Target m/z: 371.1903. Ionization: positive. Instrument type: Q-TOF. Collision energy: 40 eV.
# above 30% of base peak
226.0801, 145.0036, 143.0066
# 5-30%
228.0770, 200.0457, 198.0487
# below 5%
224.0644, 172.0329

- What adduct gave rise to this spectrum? [M+H]+
- Uncharged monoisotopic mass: 370.1823
- Calculated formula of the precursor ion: C19H29ClFN2O2+
- What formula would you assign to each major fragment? 226.0801 C12H14ClFN+, 198.0487 C10H10ClFN+, 143.0066 C7H5ClF+
- Determine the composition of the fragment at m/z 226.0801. C12H14ClFN+
- Which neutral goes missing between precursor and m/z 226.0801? C7H15NO2
- What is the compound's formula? C19H28ClFN2O2
- Calculate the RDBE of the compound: 6
- Moieties: methoxy; secondary amine; tertiary amine; benzene ring; piperidine; aryl fluoride; aryl chloride
- Predicted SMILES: COC1(CNC2CCN(Cc3c(F)cccc3Cl)CC2)CCOCC1
- Name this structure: 1-[(2-chloro-6-fluorophenyl)methyl]-N-[(4-methoxyoxan-4-yl)methyl]piperidin-4-amine
